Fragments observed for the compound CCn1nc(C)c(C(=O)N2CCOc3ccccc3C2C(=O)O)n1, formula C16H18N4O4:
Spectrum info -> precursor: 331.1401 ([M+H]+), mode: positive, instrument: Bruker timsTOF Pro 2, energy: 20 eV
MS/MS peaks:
[133.0292, 0.024]
[138.0667, 0.568]
[144.1026, 0.046]
[148.0764, 0.222]
[181.1090, 0.810]
[192.0284, 0.051]
[218.0270, 0.022]
[285.1348, 1.000]
CCS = 173.9
